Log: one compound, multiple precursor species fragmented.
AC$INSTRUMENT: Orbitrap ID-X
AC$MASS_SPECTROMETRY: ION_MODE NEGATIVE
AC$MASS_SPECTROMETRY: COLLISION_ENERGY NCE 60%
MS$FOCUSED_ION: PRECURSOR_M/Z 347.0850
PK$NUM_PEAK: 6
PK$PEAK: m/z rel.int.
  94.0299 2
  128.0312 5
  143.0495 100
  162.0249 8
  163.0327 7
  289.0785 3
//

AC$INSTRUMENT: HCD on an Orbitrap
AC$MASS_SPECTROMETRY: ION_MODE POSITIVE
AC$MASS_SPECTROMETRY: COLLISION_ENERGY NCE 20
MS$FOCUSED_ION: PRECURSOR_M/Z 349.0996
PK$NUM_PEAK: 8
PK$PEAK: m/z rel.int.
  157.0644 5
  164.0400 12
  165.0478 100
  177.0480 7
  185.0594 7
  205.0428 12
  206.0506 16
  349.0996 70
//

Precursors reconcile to 348.0923 from 347.0850 as [M-H]-, 348.0923 from 349.0996 as [M+H]+.
Formula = C20H16N2O2S
Fragments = from the [M+H]+ precursor, 206.0506 C10H10N2OS+; 205.0428 C10H9N2OS+; 185.0594 C12H9O2+; 165.0478 C8H9N2S+; 164.0400 C8H8N2S+
Smiles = Cc1ccc2nc(NC(=O)COc3cccc4ccccc34)sc2c1
